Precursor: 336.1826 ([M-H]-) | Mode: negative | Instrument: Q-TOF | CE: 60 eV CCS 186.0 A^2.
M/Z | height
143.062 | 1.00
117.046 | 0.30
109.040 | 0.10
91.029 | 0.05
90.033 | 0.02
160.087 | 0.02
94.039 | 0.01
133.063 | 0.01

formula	C19H23N5O
name	N-[(1S)-1-(1H-1,3-benzodiazol-2-yl)ethyl]-1-(piperidin-4-yl)-1H-pyrrole-2-carboxamide
smiles	CC(NC(=O)c1cccn1C1CCNCC1)c1nc2ccccc2[nH]1
